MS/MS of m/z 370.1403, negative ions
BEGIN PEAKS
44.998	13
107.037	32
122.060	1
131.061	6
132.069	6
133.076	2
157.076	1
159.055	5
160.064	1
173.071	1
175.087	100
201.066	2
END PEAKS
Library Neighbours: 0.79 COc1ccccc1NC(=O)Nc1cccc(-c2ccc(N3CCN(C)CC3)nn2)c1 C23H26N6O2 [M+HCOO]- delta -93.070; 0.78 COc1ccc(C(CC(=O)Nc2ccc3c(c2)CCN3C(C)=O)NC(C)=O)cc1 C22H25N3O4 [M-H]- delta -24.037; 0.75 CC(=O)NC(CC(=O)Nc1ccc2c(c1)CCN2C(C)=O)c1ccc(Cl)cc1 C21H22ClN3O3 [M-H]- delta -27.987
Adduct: [M+HCOO]-
Candidate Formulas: C18H19N3O3 (-1.7 ppm), C11H19N9OS (-3.8 ppm), C11H24FN5OS2 (+4.5 ppm), C13H22F3N3OS (-4.5 ppm), C12H25Cl2N5O (-4.7 ppm); 20 CHNOPSFCl formulas within 5 ppm
Formula: C18H19N3O3
Fragments: 175.087 C10H11N2O-; 159.055 C9H7N2O-; 132.069 C8H8N2-; 131.061 C8H7N2-; 107.037 C6H5NO-
Rdbe: 11
Name: 1-(1-acetylindolin-5-yl)-3-(4-methoxyphenyl)urea
Smiles: COc1ccc(NC(=O)Nc2ccc3c(c2)CCN3C(C)=O)cc1
Instrument: Orbitrap ID-X
Collision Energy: NCE 60%
